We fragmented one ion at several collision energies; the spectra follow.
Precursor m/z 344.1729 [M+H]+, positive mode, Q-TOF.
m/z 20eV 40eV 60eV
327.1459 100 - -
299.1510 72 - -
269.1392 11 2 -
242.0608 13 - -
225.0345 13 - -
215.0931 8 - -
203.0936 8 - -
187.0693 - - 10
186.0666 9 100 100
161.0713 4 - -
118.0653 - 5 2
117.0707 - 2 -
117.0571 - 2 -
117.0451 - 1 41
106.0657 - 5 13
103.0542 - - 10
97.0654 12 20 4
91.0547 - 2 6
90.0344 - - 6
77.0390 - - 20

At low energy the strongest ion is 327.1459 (C17H19N4O3+), but at high energy 186.0666 (C10H8N3O+) outgrows it.
Question: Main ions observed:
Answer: 327.1459 C17H19N4O3+, 299.1510 C16H19N4O2+, 269.1392 C15H17N4O+, 186.0666 C10H8N3O+, 117.0451 C7H5N2+, 106.0657 C7H8N+, 97.0654 C6H9O+, 77.0390 C6H5+
Question: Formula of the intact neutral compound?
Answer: C17H21N5O3
Question: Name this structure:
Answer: N-[(4-carbamoyloxan-4-yl)methyl]-5-methyl-2-phenyl-2H-1,2,3-triazole-4-carboxamide
Question: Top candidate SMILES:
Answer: Cc1nn(-c2ccccc2)nc1C(=O)NCC1(C(N)=O)CCOCC1
